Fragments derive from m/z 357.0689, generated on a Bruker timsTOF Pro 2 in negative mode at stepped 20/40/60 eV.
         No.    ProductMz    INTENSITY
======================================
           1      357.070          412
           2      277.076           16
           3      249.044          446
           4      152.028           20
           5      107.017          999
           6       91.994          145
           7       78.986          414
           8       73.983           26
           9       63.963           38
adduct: [M-H]-
formula: C15H19ClN2O4S
groups: amide; lactam; benzene ring; aryl chloride
smiles: C1(NC(=O)C(C)S(C)(=O)=O)CCCN(c2ccccc2Cl)C1=O
